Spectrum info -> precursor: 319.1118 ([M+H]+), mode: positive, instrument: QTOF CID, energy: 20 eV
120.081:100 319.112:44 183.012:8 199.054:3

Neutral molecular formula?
C16H18N2O3S
Major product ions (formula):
183.012 C8H7O3S+, 120.081 C8H10N+
So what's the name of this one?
N-[(1R)-1-(pyridin-2-yl)propyl]-2,3-dihydro-1-benzofuran-7-sulfonamide
SMILES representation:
CCC(NS(=O)(=O)c1cccc2c1OCC2)c1ccccn1
